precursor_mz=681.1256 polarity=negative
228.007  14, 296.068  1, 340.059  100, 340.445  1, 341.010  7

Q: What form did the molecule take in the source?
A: [2M-H]-
Q: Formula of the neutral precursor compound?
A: C11H14F3N3O4S
Q: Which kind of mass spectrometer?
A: Bruker timsTOF Pro 2
Q: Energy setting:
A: 20/40/60 eV combined
Q: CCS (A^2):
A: 229.3
